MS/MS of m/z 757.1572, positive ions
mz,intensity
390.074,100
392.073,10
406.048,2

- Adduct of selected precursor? [2M+Na]+
- Assigned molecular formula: C15H17N3O6S
- Instrument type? Bruker timsTOF Pro 2
- CE: 40 eV
- CCS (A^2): 263.9
